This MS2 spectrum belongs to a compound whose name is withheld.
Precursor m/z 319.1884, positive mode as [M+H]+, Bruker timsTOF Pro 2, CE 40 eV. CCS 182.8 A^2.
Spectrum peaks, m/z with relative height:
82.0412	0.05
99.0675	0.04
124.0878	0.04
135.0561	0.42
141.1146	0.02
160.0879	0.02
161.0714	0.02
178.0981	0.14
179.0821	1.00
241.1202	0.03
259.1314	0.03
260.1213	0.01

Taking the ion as [M+H]+, the neutral mass is 319.1884 - 1.0073 = 318.1811 Da.
26 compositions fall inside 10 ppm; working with C15H22N6O2 (+2.2 ppm; RDBE 8).
MS2 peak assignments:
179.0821 C9H11N2O2+, loss of C6H12N4
178.0981 C9H12N3O+, loss of C6H11N3O
135.0561 C7H7N2O+, loss of C8H16N4O
124.0878 C6H10N3+, loss of C9H13N3O2
82.0412 C3H4N3+, loss of C12H19N3O2
Here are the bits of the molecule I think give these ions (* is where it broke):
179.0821 *C(=O)c1n[nH]c2c1CC(C)OC2C
124.0878 *Cc1ncnn1C(C)C
82.0412 *Cc1ncnn1*
Everything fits CC1Cc2c(C(=O)NCc3ncnn3C(C)C)n[nH]c2C(C)O1, a C15H22N6O2 molecule.
